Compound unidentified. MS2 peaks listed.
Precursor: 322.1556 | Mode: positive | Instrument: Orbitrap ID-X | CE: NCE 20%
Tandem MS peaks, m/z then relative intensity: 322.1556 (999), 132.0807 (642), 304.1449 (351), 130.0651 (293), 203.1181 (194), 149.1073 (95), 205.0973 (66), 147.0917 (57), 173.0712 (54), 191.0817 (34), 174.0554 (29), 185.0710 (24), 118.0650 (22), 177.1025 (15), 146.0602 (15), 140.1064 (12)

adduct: [M+H]+
formula: C19H19N3O2
smiles: O=C(C1CC(c2ccccc2)=NO1)N1CCCC1c1cccnc1
